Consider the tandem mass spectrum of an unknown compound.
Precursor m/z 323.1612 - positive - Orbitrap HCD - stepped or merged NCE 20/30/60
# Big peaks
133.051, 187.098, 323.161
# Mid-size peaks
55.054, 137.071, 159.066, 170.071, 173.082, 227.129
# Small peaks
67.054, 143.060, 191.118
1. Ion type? [M+H]+
2. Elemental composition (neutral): C17H18N6O
3. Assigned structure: C1CC1c1ccc(OCC2CCN(c3nccnc3C#N)C2)nn1
4. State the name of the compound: 3-(3-{[(6-cyclopropylpyridazin-3-yl)oxy]methyl}pyrrolidin-1-yl)pyrazine-2-carbonitrile
